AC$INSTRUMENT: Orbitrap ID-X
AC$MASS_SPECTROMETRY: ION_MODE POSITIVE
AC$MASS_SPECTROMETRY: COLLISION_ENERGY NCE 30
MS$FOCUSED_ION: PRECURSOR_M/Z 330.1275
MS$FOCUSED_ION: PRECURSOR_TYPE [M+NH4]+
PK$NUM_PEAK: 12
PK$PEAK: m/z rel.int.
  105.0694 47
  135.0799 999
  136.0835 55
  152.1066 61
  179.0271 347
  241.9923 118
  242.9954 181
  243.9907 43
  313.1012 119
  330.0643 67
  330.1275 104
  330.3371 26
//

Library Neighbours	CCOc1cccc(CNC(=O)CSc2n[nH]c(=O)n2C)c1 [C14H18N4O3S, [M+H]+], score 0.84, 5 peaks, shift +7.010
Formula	C17H16N2O2S
Fragments	313.1012 C17H17N2O2S+
Smiles	Cc1ccccc1NC(=O)NCc1ccc(-c2cccs2)o1
